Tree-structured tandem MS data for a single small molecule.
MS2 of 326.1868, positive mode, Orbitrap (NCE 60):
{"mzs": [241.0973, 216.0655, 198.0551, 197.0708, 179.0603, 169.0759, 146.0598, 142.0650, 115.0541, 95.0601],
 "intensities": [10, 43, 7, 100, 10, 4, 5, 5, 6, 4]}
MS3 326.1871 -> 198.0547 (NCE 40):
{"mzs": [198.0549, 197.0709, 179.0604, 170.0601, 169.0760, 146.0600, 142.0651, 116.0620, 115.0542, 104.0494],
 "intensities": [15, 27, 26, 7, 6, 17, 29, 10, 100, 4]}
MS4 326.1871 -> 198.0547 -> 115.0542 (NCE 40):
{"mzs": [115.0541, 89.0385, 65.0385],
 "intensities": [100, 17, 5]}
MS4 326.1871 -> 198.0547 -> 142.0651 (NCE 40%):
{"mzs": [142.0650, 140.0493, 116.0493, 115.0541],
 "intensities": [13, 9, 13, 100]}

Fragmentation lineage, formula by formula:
C19H24N3O2+ -(C7H16N2)-> C12H8NO2+ -(C2O2)-> C10H8N+
Which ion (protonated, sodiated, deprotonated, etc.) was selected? [M+H]+. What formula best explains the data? C19H23N3O2. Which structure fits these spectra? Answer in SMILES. CCN(CCNC(=O)c1ccc(-c2ccccc2)[nH]c1=O)C1CC1.
